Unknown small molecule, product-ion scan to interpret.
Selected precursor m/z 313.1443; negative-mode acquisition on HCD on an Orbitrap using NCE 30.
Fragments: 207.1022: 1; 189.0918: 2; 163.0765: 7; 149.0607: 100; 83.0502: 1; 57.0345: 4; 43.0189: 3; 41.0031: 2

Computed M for [M-H]-: 313.1443 + 1.0073 = 314.1516
21 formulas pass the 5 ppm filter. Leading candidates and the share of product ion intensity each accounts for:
C19H22O4 -0.7 ppm, 100%
C14H23ClN4O2 +2.0 ppm, 100%
C13H23N4O3P +2.5 ppm, 100%
C12H22N6O2S -2.9 ppm, 100%
C16H23FO5 -4.4 ppm, 100%
Coverage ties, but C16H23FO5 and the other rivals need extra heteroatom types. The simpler C19H22O4 is right (-0.7 ppm; RDBE 9).
Fragment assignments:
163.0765 C10H11O2-, loss of C9H10O2
149.0607 C9H9O2-, loss of C10H12O2
57.0345 C3H5O-, loss of C16H16O3
43.0189 C2H3O-, loss of C17H18O3
Fragment-to-structure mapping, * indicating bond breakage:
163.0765 *CC(=O)CCc1ccc(O)cc1
149.0607 *C(=O)CCc1ccc(O)cc1
Biosynthetic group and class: Shikimates and Phenylpropanoids / Diarylheptanoids / Linear diarylheptanoids
The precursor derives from Platyphyllonol (C19H22O4), SMILES O=C(CCc1ccc(O)cc1)CC(O)CCc1ccc(O)cc1.
